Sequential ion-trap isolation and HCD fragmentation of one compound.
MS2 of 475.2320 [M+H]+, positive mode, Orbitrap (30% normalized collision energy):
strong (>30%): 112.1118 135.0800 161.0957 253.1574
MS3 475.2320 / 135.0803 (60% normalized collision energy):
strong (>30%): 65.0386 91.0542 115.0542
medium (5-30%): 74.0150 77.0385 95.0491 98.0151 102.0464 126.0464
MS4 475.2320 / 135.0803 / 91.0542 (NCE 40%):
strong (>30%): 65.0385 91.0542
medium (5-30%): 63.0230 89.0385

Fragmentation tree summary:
C26H35O8+, minus C17H24O7 gives C9H11O+, minus C2H4O gives C7H7+
formula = C26H34O8
class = Lipids and lipid-like molecules > Steroids and steroid derivatives > Pregnane steroids
name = Methylprednisolone hemisuccinate
smiles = CC1CC2C(C(O)CC3(C)C2CCC3(O)C(=O)COC(=O)CCC(=O)O)C2(C)C=CC(=O)C=C12
